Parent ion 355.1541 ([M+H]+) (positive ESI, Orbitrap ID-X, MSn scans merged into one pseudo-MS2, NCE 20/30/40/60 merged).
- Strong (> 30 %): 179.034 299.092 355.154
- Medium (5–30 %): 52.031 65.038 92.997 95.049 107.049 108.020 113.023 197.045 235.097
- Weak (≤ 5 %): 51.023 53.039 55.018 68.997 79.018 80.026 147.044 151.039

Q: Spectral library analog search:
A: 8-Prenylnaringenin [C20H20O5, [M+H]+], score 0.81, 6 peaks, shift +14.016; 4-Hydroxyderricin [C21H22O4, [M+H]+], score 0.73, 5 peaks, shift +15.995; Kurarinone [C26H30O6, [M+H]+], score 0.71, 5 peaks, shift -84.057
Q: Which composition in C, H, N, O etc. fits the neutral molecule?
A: C21H22O5
Q: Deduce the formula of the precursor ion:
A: C21H23O5+
Q: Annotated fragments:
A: 299.092 C17H15O5+; 235.097 C13H15O4+; 179.034 C9H7O4+; 108.020 C6H4O2+; 107.049 C7H7O+; 95.049 C6H7O+; 65.038 C5H5+; 52.031 C4H4+
Q: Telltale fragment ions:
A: 107.049 = hydroxybenzyl
Q: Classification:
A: Flavonoids / Flavans
Q: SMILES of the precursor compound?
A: COc1cc(O)c(CC=C(C)C)c2c1C(=O)CC(c1ccc(O)cc1)O2
Q: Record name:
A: Isoxanthohumol(Sophora)
